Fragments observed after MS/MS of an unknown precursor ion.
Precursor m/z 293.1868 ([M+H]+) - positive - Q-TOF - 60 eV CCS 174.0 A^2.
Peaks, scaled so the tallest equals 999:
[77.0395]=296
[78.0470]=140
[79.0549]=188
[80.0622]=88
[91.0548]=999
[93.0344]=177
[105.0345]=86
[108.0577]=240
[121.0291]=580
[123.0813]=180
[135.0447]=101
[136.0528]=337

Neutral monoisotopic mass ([M+H]+): 293.1868 - 1.0073 = 292.1795 Da
Within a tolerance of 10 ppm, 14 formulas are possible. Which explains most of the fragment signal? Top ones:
C16H24N2O3 +2.8 ppm, 100%
C14H21FN6 -5.6 ppm, 50%
C10H25N6O2P +6.4 ppm, 34%
C9H21FN8O2 +8.1 ppm, 34%
m/z 136.0528 fits C8H8O2+ from C16H24N2O3 but has no sub-formula in C14H21FN6.
Consensus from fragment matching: C16H24N2O3 (+2.8 ppm error, RDBE 6).
Annotated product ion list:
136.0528 C8H8O2+, loss of C8H17N2O
135.0447 C8H7O2+, loss of C8H18N2O; methylenedioxybenzyl or methoxybenzoyl
123.0813 C8H11O+, loss of C8H14N2O2
108.0577 C7H8O+, loss of C9H17N2O2
93.0344 C6H5O+, loss of C10H20N2O2
91.0548 C7H7+, loss of C9H18N2O3
80.0622 C6H8+, loss of C10H17N2O3
79.0549 C6H7+, loss of C10H18N2O3
77.0395 C6H5+, loss of C10H20N2O3; phenyl
Conclusion: {[1-(3,5-dimethoxy-4-methylbenzoyl)pyrrolidin-3-yl]methyl}(methyl)amine, C16H24N2O3, CNCC1CCN(C(=O)c2cc(OC)c(C)c(OC)c2)C1.
